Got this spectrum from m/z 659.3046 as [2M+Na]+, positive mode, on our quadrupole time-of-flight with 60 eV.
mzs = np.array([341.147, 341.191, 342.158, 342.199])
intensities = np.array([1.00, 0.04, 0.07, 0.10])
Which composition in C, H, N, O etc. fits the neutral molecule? C17H22N2O4. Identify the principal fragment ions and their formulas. 341.147 C17H22N2NaO4+.
